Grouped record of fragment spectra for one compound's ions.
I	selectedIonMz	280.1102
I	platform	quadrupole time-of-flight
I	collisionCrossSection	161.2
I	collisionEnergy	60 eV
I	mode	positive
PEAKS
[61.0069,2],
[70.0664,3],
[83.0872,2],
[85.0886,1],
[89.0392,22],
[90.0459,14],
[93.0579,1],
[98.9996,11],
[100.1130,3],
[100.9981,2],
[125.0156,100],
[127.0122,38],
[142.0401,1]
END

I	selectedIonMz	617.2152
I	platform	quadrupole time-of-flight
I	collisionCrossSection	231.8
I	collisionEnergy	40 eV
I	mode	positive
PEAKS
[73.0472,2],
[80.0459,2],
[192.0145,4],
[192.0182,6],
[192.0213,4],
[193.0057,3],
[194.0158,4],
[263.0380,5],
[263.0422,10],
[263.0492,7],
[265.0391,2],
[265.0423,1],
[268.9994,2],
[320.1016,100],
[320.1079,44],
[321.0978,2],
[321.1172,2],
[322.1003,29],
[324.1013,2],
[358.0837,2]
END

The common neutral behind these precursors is 297.1135 from 280.1102 as [M+H-H2O]+; 297.1130 from 617.2152 as [2M+Na]+.
formula: C15H20ClNO3
fragments: from the [2M+Na]+ precursor, 320.1016 C15H20ClNNaO3+; 192.0213 C10H7ClNO+; 192.0182 C8H8ClNNaO+
smiles: CC(C)(NC(=O)Cc1cccc(Cl)c1)C(C)(C)C(=O)O
